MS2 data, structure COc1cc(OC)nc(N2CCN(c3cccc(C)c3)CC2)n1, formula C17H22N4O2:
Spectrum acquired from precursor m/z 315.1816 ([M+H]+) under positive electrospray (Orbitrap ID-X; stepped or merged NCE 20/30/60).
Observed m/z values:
	83.0603[0.08]
	119.0730[0.10]
	134.0963[0.08]
	139.0742[0.10]
	167.0691[0.12]
	182.0922[1.00]
	208.1079[0.06]
	315.1816[0.60]
